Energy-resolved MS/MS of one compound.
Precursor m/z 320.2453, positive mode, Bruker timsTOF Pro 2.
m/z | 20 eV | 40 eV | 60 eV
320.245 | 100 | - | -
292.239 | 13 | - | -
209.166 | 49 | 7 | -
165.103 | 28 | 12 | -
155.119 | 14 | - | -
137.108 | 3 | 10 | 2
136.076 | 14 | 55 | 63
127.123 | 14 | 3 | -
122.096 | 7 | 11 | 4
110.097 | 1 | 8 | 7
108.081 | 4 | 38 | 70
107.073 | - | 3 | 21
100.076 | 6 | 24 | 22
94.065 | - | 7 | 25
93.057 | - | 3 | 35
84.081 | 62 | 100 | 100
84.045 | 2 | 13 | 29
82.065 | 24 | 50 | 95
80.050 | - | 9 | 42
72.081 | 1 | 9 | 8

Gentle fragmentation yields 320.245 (C17H30N5O+) as the main ion, while stronger fragmentation makes 84.081 (C5H10N+) the main ion.
Precursor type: [M+H]+. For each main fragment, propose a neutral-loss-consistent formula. 136.076 C8H10NO+, 122.096 C8H12N+, 108.081 C7H10N+, 107.073 C7H9N+, 100.076 C5H10NO+, 94.065 C6H8N+, 93.057 C6H7N+, 84.081 C5H10N+. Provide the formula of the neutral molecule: C17H29N5O. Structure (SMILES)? Cc1c(C(=O)NCC2CCCC(C)C2)nnn1C1CCNCC1.
